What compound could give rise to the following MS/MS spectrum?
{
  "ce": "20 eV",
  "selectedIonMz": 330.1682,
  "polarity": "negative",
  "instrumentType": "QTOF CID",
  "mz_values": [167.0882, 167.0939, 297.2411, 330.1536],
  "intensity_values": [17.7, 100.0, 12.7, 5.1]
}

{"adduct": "[M-H]-", "precursor_ion": "C15H20N7O2-", "fragments": "167.0939 C7H11N4O-", "formula": "C15H21N7O2", "smiles": "COC1CN(C(=O)Nc2ccnc(N(C)C)c2)CC1c1c[nH]nn1"}
